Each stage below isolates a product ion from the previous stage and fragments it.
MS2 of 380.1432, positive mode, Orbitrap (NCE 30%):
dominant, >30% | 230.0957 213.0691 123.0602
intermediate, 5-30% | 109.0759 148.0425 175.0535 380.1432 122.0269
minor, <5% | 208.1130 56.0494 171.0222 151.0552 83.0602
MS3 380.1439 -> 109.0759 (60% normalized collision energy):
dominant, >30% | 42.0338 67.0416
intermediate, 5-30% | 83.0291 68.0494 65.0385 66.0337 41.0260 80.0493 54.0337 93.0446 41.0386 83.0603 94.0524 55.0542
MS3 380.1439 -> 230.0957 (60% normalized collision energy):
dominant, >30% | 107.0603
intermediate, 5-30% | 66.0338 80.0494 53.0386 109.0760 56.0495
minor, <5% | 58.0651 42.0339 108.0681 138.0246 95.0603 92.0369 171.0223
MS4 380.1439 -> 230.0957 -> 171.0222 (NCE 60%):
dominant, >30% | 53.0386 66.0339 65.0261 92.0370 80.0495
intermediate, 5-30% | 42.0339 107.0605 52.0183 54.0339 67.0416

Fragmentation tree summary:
C18H23FN3O3S+ -(C12H14FNO3S)-> C6H9N2+
C18H23FN3O3S+ -(C9H7FO)-> C9H16N3O2S+ -(C3H9N)-> C6H7N2O2S+
1. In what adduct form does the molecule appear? [M+H]+
2. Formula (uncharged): C18H22FN3O3S
3. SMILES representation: Cn1cc(C2CS(=O)(=O)CCCN2C(=O)CCc2ccccc2F)cn1
